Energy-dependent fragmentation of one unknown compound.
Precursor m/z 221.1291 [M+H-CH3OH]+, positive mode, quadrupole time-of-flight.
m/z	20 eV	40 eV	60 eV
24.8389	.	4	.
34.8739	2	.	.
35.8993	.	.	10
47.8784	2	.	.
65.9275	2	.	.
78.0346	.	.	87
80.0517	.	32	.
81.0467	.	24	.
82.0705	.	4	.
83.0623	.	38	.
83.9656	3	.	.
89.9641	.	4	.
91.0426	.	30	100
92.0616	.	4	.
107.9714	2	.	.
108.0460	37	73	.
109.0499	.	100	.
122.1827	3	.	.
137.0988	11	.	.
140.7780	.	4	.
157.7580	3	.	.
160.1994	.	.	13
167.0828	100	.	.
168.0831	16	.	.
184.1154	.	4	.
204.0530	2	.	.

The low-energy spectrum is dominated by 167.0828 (C8H11N2O2+), the high-energy spectrum by 91.0426 (C6H5N+).
Which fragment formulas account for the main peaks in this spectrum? 167.0828 C8H11N2O2+; 108.0460 C6H6NO+; 91.0426 C6H5N+; 83.0623 C4H7N2+; 78.0346 C5H4N+
Give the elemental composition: C13H20N2O3
What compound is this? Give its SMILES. Cc1ccoc1C(=O)NCC(C)N1CCOCC1
